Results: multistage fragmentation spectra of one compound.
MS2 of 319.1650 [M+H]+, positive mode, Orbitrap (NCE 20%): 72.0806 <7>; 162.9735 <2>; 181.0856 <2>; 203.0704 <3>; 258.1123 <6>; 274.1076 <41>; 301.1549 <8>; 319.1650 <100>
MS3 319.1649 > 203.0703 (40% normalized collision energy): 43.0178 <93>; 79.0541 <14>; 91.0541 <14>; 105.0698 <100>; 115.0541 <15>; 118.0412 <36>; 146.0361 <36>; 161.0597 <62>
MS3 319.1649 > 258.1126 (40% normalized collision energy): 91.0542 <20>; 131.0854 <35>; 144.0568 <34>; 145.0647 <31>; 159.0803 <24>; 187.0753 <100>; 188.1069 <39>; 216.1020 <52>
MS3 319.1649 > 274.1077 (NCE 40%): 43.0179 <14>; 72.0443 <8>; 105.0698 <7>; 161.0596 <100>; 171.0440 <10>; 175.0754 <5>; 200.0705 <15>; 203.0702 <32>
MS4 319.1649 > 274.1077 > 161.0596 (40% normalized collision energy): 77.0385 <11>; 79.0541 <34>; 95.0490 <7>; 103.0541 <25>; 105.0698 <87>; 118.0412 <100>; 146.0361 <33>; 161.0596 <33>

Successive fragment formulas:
C17H23N2O4+ -(C5H12N2O)-> C12H11O3+
C17H23N2O4+ -(C2H7NO)-> C15H16NO3+
C17H23N2O4+ -(C2H7N)-> C15H16NO4+ -(C5H7NO2)-> C10H9O2+
- What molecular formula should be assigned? C17H22N2O4
- Which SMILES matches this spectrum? COc1ccccc1C1C(C(C)=O)=C(O)C(=O)N1CCN(C)C
